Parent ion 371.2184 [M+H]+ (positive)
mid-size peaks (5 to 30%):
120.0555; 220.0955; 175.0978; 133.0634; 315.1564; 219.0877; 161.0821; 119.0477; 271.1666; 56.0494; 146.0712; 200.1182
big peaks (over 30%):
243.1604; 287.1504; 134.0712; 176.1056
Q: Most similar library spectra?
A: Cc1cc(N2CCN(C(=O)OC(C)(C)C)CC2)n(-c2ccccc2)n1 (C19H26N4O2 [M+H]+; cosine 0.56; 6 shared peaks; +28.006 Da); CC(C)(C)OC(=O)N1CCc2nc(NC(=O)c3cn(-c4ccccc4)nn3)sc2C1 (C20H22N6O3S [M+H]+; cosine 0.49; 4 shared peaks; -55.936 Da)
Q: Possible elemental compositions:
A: C19H26N6O2 (-1.6 ppm), C17H35ClO6 (-3.0 ppm), C12H31FN8S2 (+3.8 ppm), C16H27FN6O3 (-4.7 ppm); 29 CHNOPSFCl formulas within 5 ppm
Q: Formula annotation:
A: C19H26N6O2
Q: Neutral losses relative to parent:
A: C4H8 (butene) to 315.1564; C5H8O2 (a Boc group, as isobutene + CO2) to 271.1666
Q: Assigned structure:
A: CC(C)(C)OC(=O)N1CCN(c2cccc(-n3cc(C4CC4)nn3)n2)CC1
Q: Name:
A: tert-butyl 4-[6-(4-cyclopropyl-1H-1,2,3-triazol-1-yl)pyridin-2-yl]piperazine-1-carboxylate
Q: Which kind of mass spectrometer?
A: Orbitrap ID-X, MSn scans merged into one pseudo-MS2
Q: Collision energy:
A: stepped or merged NCE 15/20/40/60
